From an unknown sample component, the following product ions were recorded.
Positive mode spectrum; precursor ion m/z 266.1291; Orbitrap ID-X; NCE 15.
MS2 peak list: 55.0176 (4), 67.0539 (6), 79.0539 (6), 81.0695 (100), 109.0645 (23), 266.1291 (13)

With [M+H]+ as the ion type, we get M = 266.1291 - 1.0073 = 265.1218.
5 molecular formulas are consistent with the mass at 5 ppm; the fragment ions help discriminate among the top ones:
C8H17ClFN7 +0.1 ppm, 80%
C16H15N3O +1.2 ppm, 100%
C13H16FN3O2 -3.1 ppm, 100%
C8H19N5O3S +3.6 ppm, 100%
Parsimony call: C16H15N3O (+1.2 ppm, RDBE 11) beats C13H16FN3O2, which covers the fragments equally but needs more heteroatom kinds.
Candidate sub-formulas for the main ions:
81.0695 C6H9+, loss of C10H7N3O
79.0539 C6H7+, loss of C10H9N3O
67.0539 C5H7+, loss of C11H9N3O
Which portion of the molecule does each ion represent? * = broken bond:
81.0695 *C1CC1C1CC1
79.0539 *C1CC1C1CC1
67.0539 *CC(*)C1CC1
The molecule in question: 4-{5-[(1R,2S)-[1,1'-bi(cyclopropane)]-2-yl]-1,2,4-oxadiazol-3-yl}-1H-indole (C16H15N3O), SMILES o1nc(-c2cccc3[nH]ccc23)nc1C1CC1C1CC1.
